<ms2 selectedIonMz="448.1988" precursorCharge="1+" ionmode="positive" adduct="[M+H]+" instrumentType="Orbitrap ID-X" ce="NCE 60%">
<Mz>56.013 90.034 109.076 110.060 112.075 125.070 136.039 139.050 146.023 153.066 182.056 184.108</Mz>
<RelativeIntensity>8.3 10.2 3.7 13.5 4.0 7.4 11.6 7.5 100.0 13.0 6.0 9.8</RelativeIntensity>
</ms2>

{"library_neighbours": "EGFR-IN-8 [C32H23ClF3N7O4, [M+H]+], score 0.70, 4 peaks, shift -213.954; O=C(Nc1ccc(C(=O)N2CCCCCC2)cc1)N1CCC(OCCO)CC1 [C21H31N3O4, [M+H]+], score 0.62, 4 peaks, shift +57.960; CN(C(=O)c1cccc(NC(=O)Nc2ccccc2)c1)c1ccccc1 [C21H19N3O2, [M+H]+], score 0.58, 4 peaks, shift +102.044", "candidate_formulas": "C24H25N5O4 (+1.9 ppm), C18H35F2NO5S2 (-2.1 ppm), C16H26F5N5O4 (+2.3 ppm), C16H29N7O6S (+3.4 ppm), C20H29F3N3O3P (+3.7 ppm); 77 CHNOPSFCl formulas within 5 ppm", "formula": "C24H25N5O4", "fragments": "153.066 C7H9N2O2+; 146.023 C8H4NO2+; 110.060 C6H8NO+", "smiles": "CN1C(=O)NC2(CCN(C(=O)Nc3cccc(C(=O)N4CCc5ccccc54)c3)CC2)C1=O"}
